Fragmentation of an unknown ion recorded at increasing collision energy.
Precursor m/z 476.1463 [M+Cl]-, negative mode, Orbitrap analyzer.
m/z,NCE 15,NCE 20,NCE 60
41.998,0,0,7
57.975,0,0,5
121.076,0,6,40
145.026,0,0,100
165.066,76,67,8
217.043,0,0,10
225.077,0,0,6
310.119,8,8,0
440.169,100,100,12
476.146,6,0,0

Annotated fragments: 440.169 C23H21F3N5O-
MolecularFormula: C23H22F3N5O
Proposed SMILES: CN1CCN(c2ccc(-c3cccc(NC(=O)c4ccc(C(F)(F)F)cc4)c3)nn2)CC1
